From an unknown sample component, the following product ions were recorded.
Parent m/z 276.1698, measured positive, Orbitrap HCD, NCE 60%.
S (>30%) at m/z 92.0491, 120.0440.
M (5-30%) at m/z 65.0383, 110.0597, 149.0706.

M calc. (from [M+H]+): 276.1698 - 1.0073 = 275.1625 Da
4 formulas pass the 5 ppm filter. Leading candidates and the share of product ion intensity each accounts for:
C10H22ClN7 0.0 ppm, 70%
C10H21F4N3O +1.6 ppm, 0%
C8H18FN9O +2.5 ppm, 33%
C15H21N3O2 -3.1 ppm, 100%
In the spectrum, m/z 110.0597 is attributed to C6H8NO+ from C15H21N3O2, which C10H22ClN7 cannot reproduce.
The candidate C15H21N3O2 wins on explained fragment intensity; error -3.1 ppm, RDBE 7.
Fragment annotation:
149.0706 C8H9N2O+, loss of C7H13NO
120.0440 C7H6NO+, loss of C8H16N2O
110.0597 C6H8NO+, loss of C9H14N2O
92.0491 C6H6N+, loss of C9H16N2O2
65.0383 C5H5+, loss of C10H17N3O2
Likely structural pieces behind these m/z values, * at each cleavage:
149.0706 *CNC(=O)c1cccnc1C
120.0440 *C(=O)c1cccnc1C
92.0491 *c1cccnc1C
What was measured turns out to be Cc1ncccc1C(=O)NCC(=O)NC1CCCCC1, i.e. C15H21N3O2.
